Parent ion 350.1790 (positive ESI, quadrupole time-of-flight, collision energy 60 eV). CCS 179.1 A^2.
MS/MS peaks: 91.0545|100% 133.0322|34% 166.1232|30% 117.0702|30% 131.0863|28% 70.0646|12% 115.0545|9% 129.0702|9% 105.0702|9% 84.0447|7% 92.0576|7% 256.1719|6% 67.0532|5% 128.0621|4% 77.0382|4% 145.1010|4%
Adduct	[M+H]+
Formula	C19H27NO3S
Smiles	CCC(c1ccccc1)C1CCCN1C(=O)CC1CCS(=O)(=O)C1
